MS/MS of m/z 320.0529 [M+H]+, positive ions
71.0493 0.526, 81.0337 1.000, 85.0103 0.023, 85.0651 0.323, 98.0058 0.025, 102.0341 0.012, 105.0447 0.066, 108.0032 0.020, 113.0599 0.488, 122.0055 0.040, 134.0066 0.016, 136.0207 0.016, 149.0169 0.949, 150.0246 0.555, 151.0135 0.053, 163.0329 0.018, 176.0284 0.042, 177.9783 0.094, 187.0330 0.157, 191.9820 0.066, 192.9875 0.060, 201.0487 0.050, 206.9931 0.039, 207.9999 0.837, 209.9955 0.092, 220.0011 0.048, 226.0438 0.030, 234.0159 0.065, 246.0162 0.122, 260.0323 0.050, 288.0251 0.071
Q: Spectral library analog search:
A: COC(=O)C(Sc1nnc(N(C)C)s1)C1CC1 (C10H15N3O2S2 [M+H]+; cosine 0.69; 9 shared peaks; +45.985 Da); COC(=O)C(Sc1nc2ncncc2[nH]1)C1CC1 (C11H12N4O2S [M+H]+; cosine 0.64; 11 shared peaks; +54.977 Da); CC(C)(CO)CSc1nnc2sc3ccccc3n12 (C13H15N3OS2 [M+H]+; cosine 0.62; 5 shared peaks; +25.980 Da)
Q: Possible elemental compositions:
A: C14H13N3O2S2 (+2.2 ppm), C9H15ClFNO8 (-4.4 ppm), C14H8ClF2N5 (+6.3 ppm), C7H16ClFN5O2PS (+6.7 ppm); 74 CHNOPSFCl formulas within 10 ppm
Q: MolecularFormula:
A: C14H13N3O2S2
Q: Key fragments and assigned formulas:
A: 288.0251 C13H10N3OS2+; 246.0162 C11H8N3S2+; 234.0159 C10H8N3S2+; 207.9999 C8H6N3S2+; 113.0599 C6H9O2+; 85.0651 C5H9O+; 81.0337 C5H5O+; 71.0493 C4H7O+
Q: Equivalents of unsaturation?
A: 10
Q: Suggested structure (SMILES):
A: COC(=O)C1CC(Sc2nnc3sc4ccccc4n23)C1
Q: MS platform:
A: Bruker timsTOF Pro 2
Q: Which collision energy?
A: 40 eV
Q: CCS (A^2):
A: 172.1
